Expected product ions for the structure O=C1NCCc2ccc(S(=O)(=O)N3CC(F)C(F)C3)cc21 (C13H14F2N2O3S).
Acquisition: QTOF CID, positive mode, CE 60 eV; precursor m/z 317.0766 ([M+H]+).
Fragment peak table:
77.0393|6 89.0392|16 90.0471|41 91.0550|100 102.0466|14[C8H6+] 103.0545|15[C8H7+] 104.0621|9[C8H8+] 117.0574|32[C8H7N+] 118.0420|54 118.0654|83[C8H8N+] 129.0578|31[C9H7N+] 146.0608|23 147.0682|79[C9H9NO+]
